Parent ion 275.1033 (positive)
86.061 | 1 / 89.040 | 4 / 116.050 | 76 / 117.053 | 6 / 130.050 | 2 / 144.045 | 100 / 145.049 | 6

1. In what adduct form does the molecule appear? [M+H]+
2. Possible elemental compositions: C14H14N2O4 (+2.4 ppm), C10H18F3O3P (+5.3 ppm), C8H15N6O3P (+6.2 ppm); 34 CHNOPSFCl formulas within 10 ppm
3. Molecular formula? C14H14N2O4
4. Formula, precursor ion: C14H15N2O4+
5. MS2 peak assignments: 144.045 C9H6NO+; 116.050 C8H6N+
6. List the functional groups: carboxylic acid; amide; benzene ring; indole; morpholine
7. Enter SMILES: O=C(O)C1CN(C(=O)c2ccc3[nH]ccc3c2)CCO1
8. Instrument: Bruker timsTOF Pro 2
9. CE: 40 eV
10. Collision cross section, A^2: 159.7
